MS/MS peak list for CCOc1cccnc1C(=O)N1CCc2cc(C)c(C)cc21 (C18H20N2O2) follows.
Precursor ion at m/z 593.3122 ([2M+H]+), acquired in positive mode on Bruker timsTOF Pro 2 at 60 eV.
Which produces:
m/z 297.1583, 11 C18H21N2O2+ | 150.0551, 97 C8H8NO2+ | 122.0604, 100 C7H8NO+ | 104.0502, 7 C7H6N+ | 78.0338, 4 C5H4N+
